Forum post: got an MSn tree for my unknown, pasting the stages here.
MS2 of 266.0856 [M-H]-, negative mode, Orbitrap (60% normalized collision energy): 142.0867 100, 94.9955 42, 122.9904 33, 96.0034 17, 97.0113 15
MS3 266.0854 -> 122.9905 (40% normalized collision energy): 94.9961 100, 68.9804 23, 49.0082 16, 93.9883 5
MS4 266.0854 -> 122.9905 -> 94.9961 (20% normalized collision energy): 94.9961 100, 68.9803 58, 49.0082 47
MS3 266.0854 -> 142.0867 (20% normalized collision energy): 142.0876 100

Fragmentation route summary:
C13H16NO3S- -(C7H13NO2)-> C6H3OS- -(CO)-> C5H3S-
C13H16NO3S- -(C6H4OS)-> C7H12NO2-
1. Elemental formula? C13H17NO3S
2. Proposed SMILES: O=C(O)CC1CCN(C(=O)Cc2cccs2)CC1
